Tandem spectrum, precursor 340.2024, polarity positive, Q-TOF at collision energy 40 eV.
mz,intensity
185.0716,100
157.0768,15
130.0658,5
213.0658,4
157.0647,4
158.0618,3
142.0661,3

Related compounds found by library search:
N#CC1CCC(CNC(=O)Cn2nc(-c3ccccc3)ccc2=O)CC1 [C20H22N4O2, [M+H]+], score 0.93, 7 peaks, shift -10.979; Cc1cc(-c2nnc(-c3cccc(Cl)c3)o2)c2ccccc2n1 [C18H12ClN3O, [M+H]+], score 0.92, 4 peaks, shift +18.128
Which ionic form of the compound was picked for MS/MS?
[M+H]+
What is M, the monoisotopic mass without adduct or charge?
339.1947
Elemental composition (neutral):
C20H25N3O2
Which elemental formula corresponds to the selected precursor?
C20H26N3O2+
Molecular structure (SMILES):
N(CC1CC1C)(C(=O)Cn1nc(-c2ccccc2)ccc1=O)C(C)C
